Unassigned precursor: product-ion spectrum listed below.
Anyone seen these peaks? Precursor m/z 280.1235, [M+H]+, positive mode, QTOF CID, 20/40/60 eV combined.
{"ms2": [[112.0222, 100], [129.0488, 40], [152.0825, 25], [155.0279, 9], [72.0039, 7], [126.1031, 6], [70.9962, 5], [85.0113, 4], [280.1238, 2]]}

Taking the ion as [M+H]+, the neutral mass is 280.1235 - 1.0073 = 279.1162 Da.
For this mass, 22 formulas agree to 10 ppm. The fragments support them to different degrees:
C9H18FN5O2S -1.1 ppm, 100%
C10H22N3O2PS -2.9 ppm, 100%
C12H17N5OS +3.0 ppm, 100%
Fragment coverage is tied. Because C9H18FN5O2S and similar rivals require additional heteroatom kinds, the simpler C12H17N5OS is chosen (+3.0 ppm; RDBE 7).
Candidate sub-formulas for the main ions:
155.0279 C6H7N2OS+, loss of C6H11N3
152.0825 C7H10N3O+, loss of C5H8N2S
129.0488 C5H9N2S+, loss of C7H9N3O
126.1031 C6H12N3+, loss of C6H6N2OS
112.0222 C5H6NS+, loss of C7H12N4O
Possible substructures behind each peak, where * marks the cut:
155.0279 *C(=O)NCc1nc(C)cs1
152.0825 *C(=O)Nc1cn(C)nc1CC
129.0488 *NCc1nc(C)cs1
126.1031 *Nc1cn(C)nc1CC
Candidate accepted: CCc1nn(C)cc1NC(=O)NCc1nc(C)cs1, C12H17N5OS.
